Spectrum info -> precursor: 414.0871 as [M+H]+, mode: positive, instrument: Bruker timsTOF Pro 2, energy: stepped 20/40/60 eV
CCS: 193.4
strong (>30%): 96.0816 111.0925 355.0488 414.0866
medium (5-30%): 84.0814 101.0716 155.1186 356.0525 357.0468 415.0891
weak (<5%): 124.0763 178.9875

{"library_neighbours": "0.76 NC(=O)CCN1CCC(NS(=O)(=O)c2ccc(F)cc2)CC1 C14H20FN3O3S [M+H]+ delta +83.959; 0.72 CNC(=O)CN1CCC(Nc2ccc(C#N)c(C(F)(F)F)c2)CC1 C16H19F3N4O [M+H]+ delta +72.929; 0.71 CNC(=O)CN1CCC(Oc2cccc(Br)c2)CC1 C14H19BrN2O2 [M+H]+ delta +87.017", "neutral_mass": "413.0788", "formula": "C15H19ClF3N3O3S", "fragments": "355.0488 C13H15ClF3N2O2S+; 111.0925 C6H11N2+; 96.0816 C6H10N+", "smiles": "FC(F)(F)c1cc(Cl)ccc1S(=O)(=O)NC1CCN(CC(=O)NC)CC1", "name": "2-{4-[4-chloro-2-(trifluoromethyl)benzenesulfonamido]piperidin-1-yl}-N-methylacetamide"}
